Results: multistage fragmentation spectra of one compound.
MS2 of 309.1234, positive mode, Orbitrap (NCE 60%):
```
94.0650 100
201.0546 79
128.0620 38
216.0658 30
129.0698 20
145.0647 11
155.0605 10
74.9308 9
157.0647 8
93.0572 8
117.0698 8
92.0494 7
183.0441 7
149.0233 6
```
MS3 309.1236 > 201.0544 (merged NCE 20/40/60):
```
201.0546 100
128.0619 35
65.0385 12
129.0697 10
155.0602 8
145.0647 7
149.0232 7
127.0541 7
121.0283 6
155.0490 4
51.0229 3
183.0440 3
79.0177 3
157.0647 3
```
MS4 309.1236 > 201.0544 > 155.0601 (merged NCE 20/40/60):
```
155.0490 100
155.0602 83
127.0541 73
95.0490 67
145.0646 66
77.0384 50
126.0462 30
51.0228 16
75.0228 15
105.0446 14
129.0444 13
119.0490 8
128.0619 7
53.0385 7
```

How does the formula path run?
C18H17N2O3+ -(C6H8N2)-> C12H9O3+
Question: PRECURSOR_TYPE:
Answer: [M+H]+
Question: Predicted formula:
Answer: C18H16N2O3
Question: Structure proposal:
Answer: O=C(O)c1cccc(-c2ccc(CNCc3cccnc3)o2)c1
